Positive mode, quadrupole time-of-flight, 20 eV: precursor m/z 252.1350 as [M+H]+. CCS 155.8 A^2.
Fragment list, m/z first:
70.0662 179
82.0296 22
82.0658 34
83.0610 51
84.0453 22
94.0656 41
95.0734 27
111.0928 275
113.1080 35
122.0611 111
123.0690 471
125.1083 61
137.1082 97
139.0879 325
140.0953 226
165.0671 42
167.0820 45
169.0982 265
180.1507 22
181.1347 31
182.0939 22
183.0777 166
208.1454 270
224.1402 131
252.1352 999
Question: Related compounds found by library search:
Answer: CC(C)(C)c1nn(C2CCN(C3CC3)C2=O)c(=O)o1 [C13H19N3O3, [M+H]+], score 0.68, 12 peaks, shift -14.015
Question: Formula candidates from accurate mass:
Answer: C12H17N3O3 (+2.9 ppm), C10H14FN7 (-7.0 ppm), C12H17F4N (-7.9 ppm); 9 CHNOPSFCl formulas within 10 ppm
Question: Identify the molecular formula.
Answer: C12H17N3O3
Question: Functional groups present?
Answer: lactam
Question: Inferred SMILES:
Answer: CCCc1nn(C2CCN(C3CC3)C2=O)c(=O)o1
